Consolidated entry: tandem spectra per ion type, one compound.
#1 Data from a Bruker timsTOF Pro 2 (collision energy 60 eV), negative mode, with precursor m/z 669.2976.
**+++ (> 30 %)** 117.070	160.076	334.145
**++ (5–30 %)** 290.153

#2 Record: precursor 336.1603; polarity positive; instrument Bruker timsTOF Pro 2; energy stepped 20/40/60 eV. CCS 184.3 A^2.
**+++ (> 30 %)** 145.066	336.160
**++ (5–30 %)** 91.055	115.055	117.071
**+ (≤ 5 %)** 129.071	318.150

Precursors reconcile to 335.1524 from 669.2976 as [2M-H]-; 335.1530 from 336.1603 as [M+H]+.
formula	C21H21NO3
fragments	from the [M+H]+ precursor, 318.150 C21H20NO2+; 145.066 C10H9O+; 117.071 C9H9+; 115.055 C9H7+; 91.055 C7H7+
smiles	O=C(O)C1CN(C(=O)c2ccc3c(c2)CCC3)CC1c1ccccc1
name	rac-(3R,4R)-1-(2,3-dihydro-1H-indene-5-carbonyl)-4-phenylpyrrolidine-3-carboxylic acid
